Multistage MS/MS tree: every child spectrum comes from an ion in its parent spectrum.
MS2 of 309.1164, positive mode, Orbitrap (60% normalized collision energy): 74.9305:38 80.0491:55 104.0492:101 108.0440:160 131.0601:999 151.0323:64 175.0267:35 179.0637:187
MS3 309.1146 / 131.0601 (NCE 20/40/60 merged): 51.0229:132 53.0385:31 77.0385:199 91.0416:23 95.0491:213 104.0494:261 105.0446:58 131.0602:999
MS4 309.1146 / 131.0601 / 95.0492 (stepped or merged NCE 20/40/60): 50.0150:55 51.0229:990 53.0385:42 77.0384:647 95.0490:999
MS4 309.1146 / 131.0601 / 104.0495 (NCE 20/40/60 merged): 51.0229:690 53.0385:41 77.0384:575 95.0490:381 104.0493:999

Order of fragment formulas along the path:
C17H17N4S+, minus C9H10N2S gives C8H7N2+, minus CHN gives C7H6N+
1. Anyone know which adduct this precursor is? [M+H]+
2. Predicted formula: C17H16N4S
3. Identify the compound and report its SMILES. C(Sc1nc2ccccc2n1CC)c1nc2ccccc2[nH]1
